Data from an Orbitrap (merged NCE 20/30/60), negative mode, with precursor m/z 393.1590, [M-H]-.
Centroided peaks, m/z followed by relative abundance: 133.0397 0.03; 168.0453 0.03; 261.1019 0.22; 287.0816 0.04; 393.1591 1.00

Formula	C26H22N2O2
Name	Salermide
Smiles	CC(C(=O)Nc1cccc(N=Cc2c(O)ccc3ccccc23)c1)c1ccccc1
